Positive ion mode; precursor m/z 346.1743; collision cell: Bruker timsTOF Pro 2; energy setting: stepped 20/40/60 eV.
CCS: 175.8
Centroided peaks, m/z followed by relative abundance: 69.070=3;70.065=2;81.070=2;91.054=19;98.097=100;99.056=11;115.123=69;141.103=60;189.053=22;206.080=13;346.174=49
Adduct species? [M+H]+
What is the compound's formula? C16H22F3N3O2
List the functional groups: secondary amine, urea, benzene ring, piperidine, trifluoromethyl
Annotated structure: CC1CC(NC(=O)NCc2ccccc2OCC(F)(F)F)CCN1
